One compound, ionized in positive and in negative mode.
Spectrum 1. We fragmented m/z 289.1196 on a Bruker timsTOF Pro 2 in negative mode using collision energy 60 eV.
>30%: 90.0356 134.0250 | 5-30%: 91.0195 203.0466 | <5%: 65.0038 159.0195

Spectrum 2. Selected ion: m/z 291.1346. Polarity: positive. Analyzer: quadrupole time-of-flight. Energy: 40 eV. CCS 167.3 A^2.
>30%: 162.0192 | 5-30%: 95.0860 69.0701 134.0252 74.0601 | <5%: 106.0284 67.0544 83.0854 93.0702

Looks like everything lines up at 290.1269 from 289.1196 as [M-H]-; 290.1273 from 291.1346 as [M+H]+ neutral.
What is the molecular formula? C15H18N2O4. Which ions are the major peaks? from the [M+H]+ precursor, 162.0192 C8H4NO3+, 134.0252 C7H4NO2+, 95.0860 C7H11+, 74.0601 C3H8NO+, 69.0701 C5H9+. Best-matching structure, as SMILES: c1(C(=O)NC2CCOC(C)(C)C2)cccc2oc(=O)[nH]c12.
